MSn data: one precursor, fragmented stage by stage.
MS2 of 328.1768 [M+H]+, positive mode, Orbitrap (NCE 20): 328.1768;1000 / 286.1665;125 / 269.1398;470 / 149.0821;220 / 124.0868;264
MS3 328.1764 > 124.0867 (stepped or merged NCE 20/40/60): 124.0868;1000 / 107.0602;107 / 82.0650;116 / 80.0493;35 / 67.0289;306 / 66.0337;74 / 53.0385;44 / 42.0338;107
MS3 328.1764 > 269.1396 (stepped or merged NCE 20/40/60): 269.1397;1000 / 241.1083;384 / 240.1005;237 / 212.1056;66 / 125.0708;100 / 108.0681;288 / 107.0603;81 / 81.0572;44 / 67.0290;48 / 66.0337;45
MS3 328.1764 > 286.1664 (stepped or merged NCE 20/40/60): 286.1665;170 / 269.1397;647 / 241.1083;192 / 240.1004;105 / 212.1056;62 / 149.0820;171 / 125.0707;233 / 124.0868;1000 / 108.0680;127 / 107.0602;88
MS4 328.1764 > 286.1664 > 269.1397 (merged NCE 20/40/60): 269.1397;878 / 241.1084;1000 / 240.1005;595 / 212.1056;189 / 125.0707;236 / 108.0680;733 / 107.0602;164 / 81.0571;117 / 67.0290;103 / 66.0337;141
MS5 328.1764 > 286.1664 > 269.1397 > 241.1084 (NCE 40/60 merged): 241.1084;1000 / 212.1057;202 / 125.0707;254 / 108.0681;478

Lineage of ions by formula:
C17H22N5O2+ -(C11H12N2O2)-> C6H10N3+
C17H22N5O2+ -(C2H5NO)-> C15H17N4O+
C17H22N5O2+ -(C2H2O)-> C15H20N5O+ -(H3N)-> C15H17N4O+ -(C2H4)-> C13H13N4O+
Candidate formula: C17H21N5O2
What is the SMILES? CCOc1ccc(NC(=NC(C)=O)Nc2nc(C)cc(C)n2)cc1
